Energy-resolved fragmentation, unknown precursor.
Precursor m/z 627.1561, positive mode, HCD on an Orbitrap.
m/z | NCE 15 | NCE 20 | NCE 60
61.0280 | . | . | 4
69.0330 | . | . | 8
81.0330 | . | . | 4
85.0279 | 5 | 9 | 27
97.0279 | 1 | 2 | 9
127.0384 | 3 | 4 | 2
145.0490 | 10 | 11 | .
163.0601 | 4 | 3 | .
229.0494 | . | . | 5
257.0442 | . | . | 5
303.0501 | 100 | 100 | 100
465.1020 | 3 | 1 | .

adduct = [M+H]+
fragments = 303.0501 C15H11O7+, 145.0490 C6H9O4+, 85.0279 C4H5O2+
formula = C27H30O17
smiles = O=c1c(OC2OC(COC3OC(CO)C(O)C(O)C3O)C(O)C(O)C2O)c(-c2ccc(O)c(O)c2)oc2cc(O)cc(O)c12
name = Quercetin 3-gentiobioside
reported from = Vicia faba, Vachellia tortilis, Arnica viscosa and 19 more
